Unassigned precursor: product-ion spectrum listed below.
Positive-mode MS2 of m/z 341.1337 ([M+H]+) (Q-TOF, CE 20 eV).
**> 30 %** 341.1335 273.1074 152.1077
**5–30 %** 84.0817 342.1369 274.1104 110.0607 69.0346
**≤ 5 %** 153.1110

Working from [M+H]+: M = 341.1337 - 1.0073 = 340.1264 Da.
Taking C16H21FN2O3S from the 70 candidates at 10 ppm (+2.2 ppm error, RDBE 7).
Breaking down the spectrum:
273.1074 C12H18FN2O2S+, loss of C4H4O
84.0817 C5H10N+, loss of C11H12FNO3S; tetrahydropyridinium (piperidine type)
69.0346 C4H5O+, loss of C12H17FN2O2S
The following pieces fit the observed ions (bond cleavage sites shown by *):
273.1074 *N1CCC(NS(=O)(=O)c2cc(C)cc(F)c2)CC1
84.0817 *C1CCN(*)CC1
69.0346 *C(=O)C1CC1
Compound: Cc1cc(F)cc(S(=O)(=O)NC2CCN(C(=O)C3CC3)CC2)c1; Formula: C16H21FN2O3S
